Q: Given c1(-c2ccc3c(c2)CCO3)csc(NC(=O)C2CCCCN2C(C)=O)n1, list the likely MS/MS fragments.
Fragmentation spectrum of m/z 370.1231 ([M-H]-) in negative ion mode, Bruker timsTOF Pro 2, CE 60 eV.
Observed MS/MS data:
mz,intensity,formula
294.1245,83,
216.0370,461,C11H8N2OS-
215.0280,203,C11H7N2OS-
202.0334,158,C11H8NOS-
183.0588,101,C8H11N2OS-
175.0219,104,
152.0825,999,
149.0715,98,C8H9N2O-
